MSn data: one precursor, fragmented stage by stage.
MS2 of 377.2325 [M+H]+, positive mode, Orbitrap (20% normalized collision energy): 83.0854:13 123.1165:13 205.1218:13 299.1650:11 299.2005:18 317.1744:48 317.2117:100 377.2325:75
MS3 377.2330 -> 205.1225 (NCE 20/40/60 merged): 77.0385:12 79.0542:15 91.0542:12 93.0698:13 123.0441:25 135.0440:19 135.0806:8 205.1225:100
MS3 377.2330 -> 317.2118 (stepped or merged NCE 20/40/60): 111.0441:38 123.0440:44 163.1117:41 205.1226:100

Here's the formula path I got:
C22H33O5+ -(C9H16O3)-> C13H17O2+
C22H33O5+ -(C2H4O2)-> C20H29O3+
1. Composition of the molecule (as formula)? C22H32O5
2. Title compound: 16-Acetoxy-6-oxo-7,13-labdadien-15-oic acid
3. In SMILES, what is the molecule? CC(=O)OCC(=CC(=O)O)CCC1C(C)=CC(=O)C2C(C)(C)CCCC12C
